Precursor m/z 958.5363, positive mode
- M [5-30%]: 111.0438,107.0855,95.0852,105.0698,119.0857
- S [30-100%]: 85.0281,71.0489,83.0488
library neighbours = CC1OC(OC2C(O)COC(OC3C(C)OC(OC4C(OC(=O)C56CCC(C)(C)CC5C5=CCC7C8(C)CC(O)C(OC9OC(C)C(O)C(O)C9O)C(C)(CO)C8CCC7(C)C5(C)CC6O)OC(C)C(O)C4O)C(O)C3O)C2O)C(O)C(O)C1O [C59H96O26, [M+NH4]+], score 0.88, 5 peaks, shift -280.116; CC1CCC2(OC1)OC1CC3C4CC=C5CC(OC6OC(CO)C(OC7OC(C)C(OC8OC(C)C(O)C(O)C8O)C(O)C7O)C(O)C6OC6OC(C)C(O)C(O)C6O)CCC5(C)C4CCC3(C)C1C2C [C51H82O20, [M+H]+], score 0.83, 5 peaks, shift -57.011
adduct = [M+NH4]+
formula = C48H76O18
precursor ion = C48H80NO18+
class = Terpene glycosides
smiles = CC1CCC2(C(=O)O)CCC3(C(=O)O)C(=CCC4C5(C)CCC(OC6OC(CO)C(O)C(OC7OC(C)C(OC8OC(C)C(O)C(O)C8O)C(O)C7O)C6O)C(C)(C)C5CCC43C)C2C1C
instrument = Orbitrap ID-X
collision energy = NCE 60%
